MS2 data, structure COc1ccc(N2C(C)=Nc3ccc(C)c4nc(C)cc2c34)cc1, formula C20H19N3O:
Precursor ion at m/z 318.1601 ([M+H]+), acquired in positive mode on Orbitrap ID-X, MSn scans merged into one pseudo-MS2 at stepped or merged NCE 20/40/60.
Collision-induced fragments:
169.0760 (61)
170.0838 (37)
196.0869 (35)
197.0947 (86)
214.0975 (25)
233.0947 (10)
248.1180 (40)
259.1102 (10)
274.1338 (100)
275.1415 (30)
303.1365 (31)
318.1601 (72)
